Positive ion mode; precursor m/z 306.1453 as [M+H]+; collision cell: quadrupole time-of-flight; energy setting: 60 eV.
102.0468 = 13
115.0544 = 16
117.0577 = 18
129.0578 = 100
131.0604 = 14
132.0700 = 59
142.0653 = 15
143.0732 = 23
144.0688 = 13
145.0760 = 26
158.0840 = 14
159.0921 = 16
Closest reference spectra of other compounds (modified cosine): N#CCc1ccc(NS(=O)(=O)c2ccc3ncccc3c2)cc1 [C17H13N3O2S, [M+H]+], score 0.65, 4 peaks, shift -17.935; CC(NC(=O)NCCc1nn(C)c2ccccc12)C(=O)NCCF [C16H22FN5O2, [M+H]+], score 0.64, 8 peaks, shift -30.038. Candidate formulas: C15H19N3O4 (+1.5 ppm), C8H16F5N7 (-2.3 ppm), C14H24ClNO4 (-4.5 ppm), C9H20N7O3P (+4.9 ppm), C15H19F4NO (-7.4 ppm); 26 CHNOPSFCl formulas within 10 ppm. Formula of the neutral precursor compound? C15H19N3O4. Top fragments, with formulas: 159.0921 C10H11N2+; 145.0760 C9H9N2+; 143.0732 C10H9N+; 142.0653 C10H8N+; 132.0700 C8H8N2+; 129.0578 C9H7N+; 117.0577 C8H7N+; 115.0544 C9H7+. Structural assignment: COCCn1ccc2cc(NC(=O)CNC(=O)OC)ccc21. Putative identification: methyl N-({[1-(2-methoxyethyl)-1H-indol-5-yl]carbamoyl}methyl)carbamate.
